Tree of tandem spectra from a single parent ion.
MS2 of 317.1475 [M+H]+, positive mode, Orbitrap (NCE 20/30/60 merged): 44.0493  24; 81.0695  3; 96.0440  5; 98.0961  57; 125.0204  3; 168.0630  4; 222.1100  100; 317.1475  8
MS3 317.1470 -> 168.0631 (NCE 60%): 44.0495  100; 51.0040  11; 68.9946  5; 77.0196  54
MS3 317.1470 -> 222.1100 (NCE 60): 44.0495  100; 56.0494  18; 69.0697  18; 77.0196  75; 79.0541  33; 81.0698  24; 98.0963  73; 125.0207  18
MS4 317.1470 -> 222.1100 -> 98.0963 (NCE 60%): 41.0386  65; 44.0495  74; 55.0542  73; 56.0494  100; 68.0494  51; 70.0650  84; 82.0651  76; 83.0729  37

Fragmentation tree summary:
C15H20F3N2O2+ -(C9H11NO)-> C6H9F3NO+
C15H20F3N2O2+ -(C5H5NO)-> C10H15F3NO+ -(C4H3F3O)-> C6H12N+
{"formula": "C15H19F3N2O2", "smiles": "C1CC(COc2ccncc2)CN(C(=O)CCC(F)(F)F)C1"}
